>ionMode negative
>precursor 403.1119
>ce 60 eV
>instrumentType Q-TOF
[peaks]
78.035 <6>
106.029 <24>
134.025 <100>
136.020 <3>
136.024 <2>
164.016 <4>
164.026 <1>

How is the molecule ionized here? [M-H]-. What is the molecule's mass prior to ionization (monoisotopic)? 404.1195. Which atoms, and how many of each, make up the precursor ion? C23H19N2O3S-. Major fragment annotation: 164.016 C8H6NOS-, 134.025 C7H4NO2-, 106.029 C6H4NO-, 78.035 C5H4N-. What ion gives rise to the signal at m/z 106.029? C6H4NO-. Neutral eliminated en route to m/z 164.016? C15H13NO2. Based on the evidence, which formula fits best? C23H20N2O3S. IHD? 15. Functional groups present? amide, lactam, thioether, benzene ring. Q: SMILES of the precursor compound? O=C(CN1C(=O)CSc2ccccc21)Nc1ccc(OCc2ccccc2)cc1.
